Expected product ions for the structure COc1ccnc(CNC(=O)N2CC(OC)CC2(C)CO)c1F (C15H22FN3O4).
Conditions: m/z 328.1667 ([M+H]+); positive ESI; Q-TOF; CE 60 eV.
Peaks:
strong (>30%): 140.051
medium (5-30%): 110.040 106.029 96.081 94.066 83.029 78.034
weak (<5%): 128.051 125.028 120.045 113.040 112.056 97.033 92.050
CCS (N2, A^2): 175.6
